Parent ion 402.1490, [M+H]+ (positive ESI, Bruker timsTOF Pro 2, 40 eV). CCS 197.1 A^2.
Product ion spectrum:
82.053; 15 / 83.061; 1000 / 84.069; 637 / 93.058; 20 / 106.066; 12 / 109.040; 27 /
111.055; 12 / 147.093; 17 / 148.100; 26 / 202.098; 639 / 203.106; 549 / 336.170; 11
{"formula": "C20H23N3O4S", "name": "N-(1,5-dimethyl-3-oxo-2-phenyl-2,3-dihydro-1H-pyrazol-4-yl)-4-ethoxy-3-methylbenzene-1-sulfonamide", "smiles": "c1cccc(-n2c(=O)c(NS(=O)(=O)c3ccc(OCC)c(C)c3)c(C)n2C)c1"}
